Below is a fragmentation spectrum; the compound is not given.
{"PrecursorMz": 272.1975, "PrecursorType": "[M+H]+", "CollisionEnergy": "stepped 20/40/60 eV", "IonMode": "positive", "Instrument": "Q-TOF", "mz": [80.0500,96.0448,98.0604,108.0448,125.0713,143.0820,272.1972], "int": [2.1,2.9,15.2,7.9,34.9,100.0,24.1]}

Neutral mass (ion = [M+H]+): 272.1975 - 1.0073 = 271.1902 Da.
Considering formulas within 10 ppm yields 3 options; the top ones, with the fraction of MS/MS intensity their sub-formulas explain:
C13H25N3O3 +2.3 ppm, 95%
C11H22FN7 -6.8 ppm, 1%
C13H25F4N -7.7 ppm, 0%
No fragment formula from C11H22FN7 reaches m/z 143.0820, yet C13H25N3O3 explains it as C6H11N2O2+.
The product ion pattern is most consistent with C13H25N3O3 (mass error +2.3 ppm, RDBE 3).
Here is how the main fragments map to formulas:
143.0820 C6H11N2O2+, loss of C7H15NO
125.0713 C6H9N2O+, loss of C7H17NO2
108.0448 C6H6NO+, loss of C7H20N2O2
98.0604 C5H8NO+, loss of C8H18N2O2
Substructures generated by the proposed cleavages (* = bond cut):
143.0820 *CN1CCC(O)(C(N)=O)C1
125.0713 *CN1CCC(*)(C(N)=O)C1
The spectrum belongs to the C13H25N3O3 compound CC(C)N(C(=O)CN1CCC(O)(C(N)=O)C1)C(C)C.
